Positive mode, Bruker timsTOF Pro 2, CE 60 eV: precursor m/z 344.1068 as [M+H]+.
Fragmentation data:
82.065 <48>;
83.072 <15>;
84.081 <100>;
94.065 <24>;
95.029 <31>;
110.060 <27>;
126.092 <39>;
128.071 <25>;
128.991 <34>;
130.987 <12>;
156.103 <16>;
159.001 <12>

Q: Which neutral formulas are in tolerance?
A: C16H19ClFNO4 (+2.5 ppm), C9H21N5O5S2 (+3.2 ppm), C14H24ClF2NS2 (-3.4 ppm), C11H17ClF3N5O2 (-8.1 ppm), C9H15F6N3O4 (+8.3 ppm); 77 CHNOPSFCl formulas within 10 ppm
Q: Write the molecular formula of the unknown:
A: C16H19ClFNO4
Q: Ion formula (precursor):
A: C16H20ClFNO4+
Q: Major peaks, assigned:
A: 126.092 C7H12NO+, 84.081 C5H10N+, 82.065 C5H8N+
Q: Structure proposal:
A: CCOC(=O)C1CCCN(C(=O)COc2ccc(F)cc2Cl)C1
